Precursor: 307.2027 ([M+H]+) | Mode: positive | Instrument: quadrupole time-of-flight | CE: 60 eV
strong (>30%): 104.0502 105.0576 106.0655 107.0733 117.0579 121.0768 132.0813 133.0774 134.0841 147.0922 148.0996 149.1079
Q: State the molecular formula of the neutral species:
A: C17H26N2O3
Q: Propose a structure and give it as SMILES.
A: CCOC(=O)C(C)Nc1ccc(C)c(NC(=O)C(C)(C)C)c1
Q: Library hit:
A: ethyl 2-{[3-(2,2-dimethylpropanamido)-4-methylphenyl]amino}propanoate
